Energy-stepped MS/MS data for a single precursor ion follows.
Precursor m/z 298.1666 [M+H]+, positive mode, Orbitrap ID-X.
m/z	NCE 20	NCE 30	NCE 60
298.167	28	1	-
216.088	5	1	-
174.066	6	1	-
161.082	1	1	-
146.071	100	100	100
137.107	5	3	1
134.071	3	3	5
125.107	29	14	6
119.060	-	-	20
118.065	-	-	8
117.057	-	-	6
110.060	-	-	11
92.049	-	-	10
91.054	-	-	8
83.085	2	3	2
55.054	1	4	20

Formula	C16H19N5O
Smiles	Cc1cnc2c(cnn2Cc2nc(C3CCCCC3)no2)c1
